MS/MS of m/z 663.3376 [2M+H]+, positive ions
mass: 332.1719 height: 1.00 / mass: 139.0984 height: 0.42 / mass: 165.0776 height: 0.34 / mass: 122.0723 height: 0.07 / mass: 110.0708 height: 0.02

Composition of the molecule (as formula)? C16H21N5O3. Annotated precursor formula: C32H43N10O6+. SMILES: O=C(NCc1nnc2n1CCC2)NCC(O)COc1ccccc1. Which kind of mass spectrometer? Bruker timsTOF Pro 2. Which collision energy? stepped 20/40/60 eV. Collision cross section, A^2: 243.2.
